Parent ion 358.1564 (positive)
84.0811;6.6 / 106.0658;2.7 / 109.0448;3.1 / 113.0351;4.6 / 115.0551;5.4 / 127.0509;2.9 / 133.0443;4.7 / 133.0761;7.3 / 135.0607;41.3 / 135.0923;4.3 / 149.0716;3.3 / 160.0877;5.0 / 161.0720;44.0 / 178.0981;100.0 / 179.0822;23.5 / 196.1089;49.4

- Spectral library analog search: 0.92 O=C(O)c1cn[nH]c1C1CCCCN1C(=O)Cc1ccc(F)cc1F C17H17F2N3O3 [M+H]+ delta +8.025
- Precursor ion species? [M+H]+
- Formula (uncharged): C19H20FN3O3
- Top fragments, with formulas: 135.0607 C9H8F+; 133.0761 C8H9N2+; 84.0811 C5H10N+
- Structural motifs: carboxylic acid; amide; benzene ring; piperidine; pyrazole; aryl fluoride
- Name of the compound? 5-{1-[4-(4-fluorophenyl)but-3-enoyl]piperidin-2-yl}-1H-pyrazole-4-carboxylic acid
- Which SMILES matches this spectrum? C(=Cc1ccc(F)cc1)CC(=O)N1CCCCC1c1[nH]ncc1C(=O)O
- Instrument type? Bruker timsTOF Pro 2
- Energy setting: 40 eV
- CCS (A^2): 186.9
